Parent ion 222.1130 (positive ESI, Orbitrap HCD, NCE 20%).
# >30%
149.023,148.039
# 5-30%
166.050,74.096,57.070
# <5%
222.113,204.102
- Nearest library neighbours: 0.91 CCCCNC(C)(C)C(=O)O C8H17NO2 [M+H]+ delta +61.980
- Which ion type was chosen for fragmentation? [M+H]+
- Neutral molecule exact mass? 221.1052
- Candidate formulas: C12H15NO3 (+2.4 ppm), C9H16FNO4 (-2.8 ppm), C10H17F2NS (+3.4 ppm)
- Provide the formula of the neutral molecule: C12H15NO3
- Which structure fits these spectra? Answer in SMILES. CC(C)(C)NC(=O)c1ccccc1C(=O)O
